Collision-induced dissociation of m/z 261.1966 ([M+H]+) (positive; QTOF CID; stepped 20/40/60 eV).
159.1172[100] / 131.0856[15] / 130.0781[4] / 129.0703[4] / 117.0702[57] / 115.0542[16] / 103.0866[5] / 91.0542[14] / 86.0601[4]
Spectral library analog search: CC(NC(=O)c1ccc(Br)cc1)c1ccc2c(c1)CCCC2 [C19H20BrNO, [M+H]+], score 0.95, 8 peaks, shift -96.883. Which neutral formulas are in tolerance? C16H24N2O (+1.8 ppm), C13H25FN2O2 (-2.6 ppm), C14H29O2P (-4.6 ppm), C15H29ClO (-5.3 ppm); 5 CHNOPSFCl formulas within 10 ppm. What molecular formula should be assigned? C16H24N2O. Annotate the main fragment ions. 159.1172 C12H15+, 131.0856 C10H11+, 117.0702 C9H9+, 115.0542 C9H7+, 91.0542 C7H7+. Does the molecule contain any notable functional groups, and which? amide, primary amine, benzene ring. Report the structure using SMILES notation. CC(CN)C(=O)NC(C)c1ccc2c(c1)CCCC2.
